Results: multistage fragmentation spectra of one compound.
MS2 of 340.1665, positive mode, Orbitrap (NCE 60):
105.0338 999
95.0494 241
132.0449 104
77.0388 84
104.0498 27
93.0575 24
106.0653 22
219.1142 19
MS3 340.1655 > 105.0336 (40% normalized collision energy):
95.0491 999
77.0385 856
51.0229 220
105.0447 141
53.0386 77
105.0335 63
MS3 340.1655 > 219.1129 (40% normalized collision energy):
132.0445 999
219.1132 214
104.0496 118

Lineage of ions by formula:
C19H22N3O3+ -(C12H17N3O2)-> C7H5O+
C19H22N3O3+ -(C7H7NO)-> C12H15N2O2+
1. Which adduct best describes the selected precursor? [M+H]+
2. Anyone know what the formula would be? C19H21N3O3
3. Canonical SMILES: O=C(NC(Cc1cccnc1)C(=O)NC1CCOC1)c1ccccc1
